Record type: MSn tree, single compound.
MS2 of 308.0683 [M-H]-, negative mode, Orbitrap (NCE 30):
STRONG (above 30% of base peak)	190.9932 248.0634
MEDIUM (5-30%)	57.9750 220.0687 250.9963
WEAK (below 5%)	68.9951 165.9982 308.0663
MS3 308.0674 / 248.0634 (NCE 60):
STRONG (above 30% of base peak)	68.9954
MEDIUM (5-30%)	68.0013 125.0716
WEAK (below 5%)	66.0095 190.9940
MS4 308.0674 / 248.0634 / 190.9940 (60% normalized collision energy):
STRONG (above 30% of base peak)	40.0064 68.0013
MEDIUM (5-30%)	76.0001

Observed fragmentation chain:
C11H13F3N3O2S-, minus C2H4S gives C9H9F3N3O2-, minus C4H9 gives C5F3N3O2-
{"formula": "C11H14F3N3O2S", "smiles": "CC(C)(C)C(=O)NC1(C(F)(F)F)N=C2SCCN2C1=O"}
